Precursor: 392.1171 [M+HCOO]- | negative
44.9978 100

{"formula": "C18H21NO4S", "precursor_ion": "C19H22NO6S-", "smiles": "CS(=O)(=O)C1CCN(C(=O)Cc2coc3cc4c(cc23)CCC4)C1", "instrument": "Orbitrap ID-X", "collision_energy": "NCE 60"}
